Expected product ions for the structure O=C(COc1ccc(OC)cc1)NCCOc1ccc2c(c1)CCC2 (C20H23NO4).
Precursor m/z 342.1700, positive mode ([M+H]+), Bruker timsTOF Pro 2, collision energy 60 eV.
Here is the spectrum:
ions <- data.frame(Mz = c(77.0387, 79.0545, 85.0524, 94.0413, 95.0496, 105.0337, 107.0496, 109.0290, 109.0651, 123.0444, 124.0523, 137.0606),
  i = c(38.7, 15.9, 100.0, 17.2, 34.4, 9.3, 15.7, 13.9, 37.4, 47.2, 15.0, 74.1),
  ion = c("C6H5+", "C6H7+", "C4H7NO+", "C6H6O+", "C6H7O+", "C7H5O+", "C7H7O+", "C6H5O2+", "C7H9O+", "C7H7O2+", "C7H8O2+", "C8H9O2+"))
